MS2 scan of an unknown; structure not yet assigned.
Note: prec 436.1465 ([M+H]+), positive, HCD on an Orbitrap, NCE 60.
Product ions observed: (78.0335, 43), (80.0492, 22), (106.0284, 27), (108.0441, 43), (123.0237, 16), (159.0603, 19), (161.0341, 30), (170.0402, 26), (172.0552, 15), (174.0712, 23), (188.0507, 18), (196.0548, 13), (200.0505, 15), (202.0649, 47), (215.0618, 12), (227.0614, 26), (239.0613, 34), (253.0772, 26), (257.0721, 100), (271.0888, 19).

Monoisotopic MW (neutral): 435.1394. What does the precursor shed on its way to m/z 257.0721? C10H10FNO. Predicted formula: C24H19F2N3O3. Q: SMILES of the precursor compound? Cc1noc2nc(-c3ccc(F)cc3)cc(C(=O)N3CCOC(c4cccc(F)c4)C3)c12.
